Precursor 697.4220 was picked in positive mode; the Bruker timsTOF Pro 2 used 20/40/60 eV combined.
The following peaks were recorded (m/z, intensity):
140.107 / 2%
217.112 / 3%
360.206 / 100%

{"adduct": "[2M+Na]+", "formula": "C18H28FN3O2", "precursor_ion": "C36H56F2N6NaO4+", "fragments": "360.206 C18H28FN3NaO2+", "groups": "alcohol; aniline nitrogen; urea; benzene ring; pyrrolidine; aryl fluoride", "smiles": "CC(C)CC(CO)NC(=O)NCC1CCN(c2ccc(F)cc2)C1"}
